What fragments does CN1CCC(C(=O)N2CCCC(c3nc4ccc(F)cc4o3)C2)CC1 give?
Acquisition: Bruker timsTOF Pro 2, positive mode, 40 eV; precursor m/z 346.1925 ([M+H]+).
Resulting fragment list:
192.0823 <21> (C11H11FNO+)
126.0917 <1000> (C7H12NO+)
108.0811 <116> (C7H10N+)
98.0966 <193> (C6H12N+)
98.0603 <29> (C5H8NO+)
93.0573 <29> (C6H7N+)
70.0647 <23> (C4H8N+)
CCS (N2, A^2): 174.8
